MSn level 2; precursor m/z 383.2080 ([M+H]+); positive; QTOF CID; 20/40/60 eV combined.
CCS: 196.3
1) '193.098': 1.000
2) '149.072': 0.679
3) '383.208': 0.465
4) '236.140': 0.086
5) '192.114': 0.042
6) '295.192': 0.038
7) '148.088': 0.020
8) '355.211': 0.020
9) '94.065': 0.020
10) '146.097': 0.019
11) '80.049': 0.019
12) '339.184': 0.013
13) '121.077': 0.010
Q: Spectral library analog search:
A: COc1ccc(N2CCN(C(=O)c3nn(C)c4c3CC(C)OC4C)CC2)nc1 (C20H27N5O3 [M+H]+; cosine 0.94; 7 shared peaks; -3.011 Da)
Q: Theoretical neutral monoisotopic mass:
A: 382.2005
Q: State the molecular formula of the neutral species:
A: C21H26N4O3
Q: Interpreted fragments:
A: 295.192 C18H23N4+, 236.140 C12H18N3O2+, 193.098 C10H13N2O2+, 192.114 C10H14N3O+, 149.072 C8H9N2O+
Q: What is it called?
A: rac-1-(4-methylphenyl)-4-[(5R,7S)-1,5,7-trimethyl-1H,4H,5H,7H-pyrano[3,4-c]pyrazole-3-carbonyl]piperazin-2-one
Q: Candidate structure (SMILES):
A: Cc1ccc(N2CCN(C(=O)c3nn(C)c4c3CC(C)OC4C)CC2=O)cc1
